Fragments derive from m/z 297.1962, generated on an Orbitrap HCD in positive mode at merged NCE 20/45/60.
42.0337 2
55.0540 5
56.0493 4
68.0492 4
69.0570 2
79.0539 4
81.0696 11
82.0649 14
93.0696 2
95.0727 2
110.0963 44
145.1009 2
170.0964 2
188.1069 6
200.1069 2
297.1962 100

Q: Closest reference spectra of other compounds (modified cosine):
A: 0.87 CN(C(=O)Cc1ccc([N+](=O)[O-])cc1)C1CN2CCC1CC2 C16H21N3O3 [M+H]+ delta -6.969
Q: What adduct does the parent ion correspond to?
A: [M+H]+
Q: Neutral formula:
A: C19H24N2O
Q: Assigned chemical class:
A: Isoquinolones and derivatives
Q: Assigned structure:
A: O=C1c2cccc3c2C(CCC3)CN1C1CN2CCC1CC2
Q: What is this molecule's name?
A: Palonosetron
